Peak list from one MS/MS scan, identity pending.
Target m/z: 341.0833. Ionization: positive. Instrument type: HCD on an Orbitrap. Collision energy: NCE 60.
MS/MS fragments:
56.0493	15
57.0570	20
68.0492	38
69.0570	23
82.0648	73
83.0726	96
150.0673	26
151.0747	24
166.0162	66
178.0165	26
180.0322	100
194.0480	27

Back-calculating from [M+H]+, 341.0833 - 1.0073 yields a neutral mass of 340.0760 Da.
Elemental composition C14H17ClN4O2S (-0.1 ppm, RDBE 8), picked from 57 formulas within 5 ppm.
Fragment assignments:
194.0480 C9H9ClN3+, loss of C5H9NO2S
180.0322 C8H7ClN3+, loss of C6H11NO2S
178.0165 C8H5ClN3+, loss of C6H13NO2S
166.0162 C7H5ClN3+, loss of C7H13NO2S
83.0726 C5H9N+, loss of C9H9ClN3O2S
82.0648 C5H8N+, loss of C9H10ClN3O2S
68.0492 C4H6N+, loss of C10H12ClN3O2S
So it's N#Cc1cnc(N2CCCN(S(=O)(=O)C3CC3)CC2)c(Cl)c1, which fits C14H17ClN4O2S.
